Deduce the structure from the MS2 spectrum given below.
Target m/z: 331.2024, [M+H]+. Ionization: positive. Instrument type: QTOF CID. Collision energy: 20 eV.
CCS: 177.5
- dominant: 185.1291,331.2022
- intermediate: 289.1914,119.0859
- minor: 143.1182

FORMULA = C19H26N2O3
SMILES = CC(=O)N1CCOC2CCN(C(=O)Cc3c(C)cccc3C)CC21
